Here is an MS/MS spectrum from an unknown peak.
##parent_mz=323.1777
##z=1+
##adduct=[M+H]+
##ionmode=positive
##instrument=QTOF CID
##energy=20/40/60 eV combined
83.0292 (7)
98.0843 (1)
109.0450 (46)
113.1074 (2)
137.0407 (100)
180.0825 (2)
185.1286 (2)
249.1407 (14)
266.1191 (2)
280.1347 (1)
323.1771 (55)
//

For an [M+H]+ ion, the uncharged species has mass 323.1777 - 1.0073 = 322.1704 Da.
Mass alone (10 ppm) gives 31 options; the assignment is C17H23FN2O3, error +3.6 ppm, RDBE 7.
Subformula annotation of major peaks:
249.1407 C14H18FN2O+, loss of C3H6O2
137.0407 C8H6FO+, loss of C9H18N2O2
109.0450 C7H6F+, loss of C10H18N2O3; fluorobenzyl
Substructures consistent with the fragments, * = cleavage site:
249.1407 *CN1CCN(C(=O)c2ccc(F)c(C)c2)C(C)C1
137.0407 *C(=O)c1ccc(F)c(C)c1
109.0450 *c1ccc(F)c(C)c1
The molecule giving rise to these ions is COC(=O)CCN1CCN(C(=O)c2ccc(F)c(C)c2)C(C)C1 (C17H23FN2O3).
